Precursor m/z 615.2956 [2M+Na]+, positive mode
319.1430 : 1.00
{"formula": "C18H20N2O2", "instrument": "Bruker timsTOF Pro 2", "collision_energy": "40 eV", "ccs": "253.2"}
